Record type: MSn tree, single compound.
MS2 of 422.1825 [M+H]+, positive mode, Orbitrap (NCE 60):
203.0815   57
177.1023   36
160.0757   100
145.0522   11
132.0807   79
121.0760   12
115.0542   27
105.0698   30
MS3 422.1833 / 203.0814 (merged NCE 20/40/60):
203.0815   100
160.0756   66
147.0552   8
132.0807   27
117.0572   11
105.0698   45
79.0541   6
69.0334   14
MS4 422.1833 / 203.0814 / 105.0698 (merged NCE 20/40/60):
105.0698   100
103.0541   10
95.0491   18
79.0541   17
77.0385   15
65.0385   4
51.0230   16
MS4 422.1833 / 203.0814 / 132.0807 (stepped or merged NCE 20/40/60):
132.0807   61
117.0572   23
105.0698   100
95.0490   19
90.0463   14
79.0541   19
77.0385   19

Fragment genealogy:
C22H24N5O4+, minus C11H13N3O2 gives C11H11N2O2+, minus C3H2N2O2 gives C8H9+
C22H24N5O4+, minus C11H13N3O2 gives C11H11N2O2+, minus C2HNO2 gives C9H10N+
- Which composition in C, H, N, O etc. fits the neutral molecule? C22H23N5O4
- Give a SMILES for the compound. CC1(c2ccc(CNC(=O)Nc3ccc(N4CCCC4=O)cc3)cc2)NC(=O)NC1=O
